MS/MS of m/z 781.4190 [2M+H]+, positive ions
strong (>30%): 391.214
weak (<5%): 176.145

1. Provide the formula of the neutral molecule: C23H26N4O2
2. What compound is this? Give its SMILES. CC(NC(=O)c1[nH]nc2ccccc12)C(=O)N1CC(c2ccccc2)C(C)(C)C1
3. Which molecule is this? N-[1-(3,3-dimethyl-4-phenylpyrrolidin-1-yl)-1-oxopropan-2-yl]-2H-indazole-3-carboxamide
4. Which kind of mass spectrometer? Bruker timsTOF Pro 2
5. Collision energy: 20 eV
6. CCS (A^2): 286.9
